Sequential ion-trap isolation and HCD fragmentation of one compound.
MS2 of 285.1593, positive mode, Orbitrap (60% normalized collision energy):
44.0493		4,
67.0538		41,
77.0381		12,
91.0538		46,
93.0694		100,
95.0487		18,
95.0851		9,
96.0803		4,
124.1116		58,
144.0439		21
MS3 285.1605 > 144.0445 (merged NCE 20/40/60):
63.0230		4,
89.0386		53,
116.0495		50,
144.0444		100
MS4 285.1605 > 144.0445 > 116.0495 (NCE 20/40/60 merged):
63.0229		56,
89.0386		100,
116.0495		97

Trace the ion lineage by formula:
C17H21N2O2+ -(C8H15NO)-> C9H6NO+ -(CO)-> C8H6N+
Q: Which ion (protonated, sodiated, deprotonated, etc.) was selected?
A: [M+H]+
Q: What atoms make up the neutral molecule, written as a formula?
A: C17H20N2O2
Q: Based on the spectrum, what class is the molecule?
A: Organoheterocyclic compounds > Indoles and derivatives > Indolecarboxylic acids and derivatives
Q: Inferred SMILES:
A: CN1C2CCC1CC(OC(=O)c1c[nH]c3ccccc13)C2
Q: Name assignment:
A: tropisetron
